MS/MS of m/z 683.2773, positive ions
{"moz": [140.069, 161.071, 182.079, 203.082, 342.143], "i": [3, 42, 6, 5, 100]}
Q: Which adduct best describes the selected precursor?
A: [2M+H]+
Q: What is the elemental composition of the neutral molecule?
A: C16H18F3N3O2
Q: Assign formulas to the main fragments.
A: 203.082 C11H11N2O2+; 182.079 C7H11F3NO+; 161.071 C9H9N2O+; 140.069 C5H9F3N+
Q: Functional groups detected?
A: amide; nitrile; pyridine; trifluoromethyl
Q: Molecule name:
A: 3-(5-cyano-2,4-dimethyl-6-oxo-1,6-dihydropyridin-3-yl)-N-(prop-2-en-1-yl)-N-(2,2,2-trifluoroethyl)propanamide
Q: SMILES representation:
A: C=CCN(CC(F)(F)F)C(=O)CCc1c(C)[nH]c(=O)c(C#N)c1C
Q: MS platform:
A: Bruker timsTOF Pro 2
Q: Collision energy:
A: 60 eV
Q: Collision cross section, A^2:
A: 246.7
